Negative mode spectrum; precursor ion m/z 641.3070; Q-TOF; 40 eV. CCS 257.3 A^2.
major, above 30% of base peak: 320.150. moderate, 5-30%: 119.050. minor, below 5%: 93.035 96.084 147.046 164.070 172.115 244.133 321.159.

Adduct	[2M-H]-
Formula	C17H23NO5
Smiles	COCC1(C(=O)O)CCN(C(=O)C(C)Oc2ccccc2)CC1
